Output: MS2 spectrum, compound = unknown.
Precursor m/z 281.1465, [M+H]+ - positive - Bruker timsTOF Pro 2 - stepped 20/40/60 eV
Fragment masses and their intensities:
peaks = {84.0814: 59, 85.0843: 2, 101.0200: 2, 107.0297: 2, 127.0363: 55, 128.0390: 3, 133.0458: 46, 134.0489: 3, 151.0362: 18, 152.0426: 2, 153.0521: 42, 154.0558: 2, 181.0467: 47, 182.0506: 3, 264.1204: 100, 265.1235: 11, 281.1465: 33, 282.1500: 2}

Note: [M+H]+ assumed; M = 281.1465 - 1.0073 = 280.1392 Da.
Q: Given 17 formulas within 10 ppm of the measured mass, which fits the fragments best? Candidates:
C10H24N4OS2 +0.3 ppm, 81%
C10H16N8O2 -1.4 ppm, 65%
C15H18F2N2O +1.8 ppm, 95%
C9H20N4O6 +3.4 ppm, 81%
C8H15F3N8 +7.3 ppm, 81%
The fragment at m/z 107.0297 argues against C9H20N4O6, since only C15H18F2N2O gives a fit, namely C7H4F+.
Since C15H18F2N2O explains more fragment intensity than any rival, it was chosen (+1.8 ppm, RDBE 7).
Peak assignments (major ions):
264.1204 C15H16F2NO+, loss of ammonia (H3N)
181.0467 C10H7F2O+, loss of C5H12N2
153.0521 C9H7F2+, loss of C6H12N2O
127.0363 C7H5F2+, loss of C8H14N2O
84.0814 C5H10N+, loss of C10H9F2NO; tetrahydropyridinium (piperidine type)
This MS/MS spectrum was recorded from NC1CCCN(C(=O)C2CC2c2cc(F)ccc2F)C1, which has the formula C15H18F2N2O.
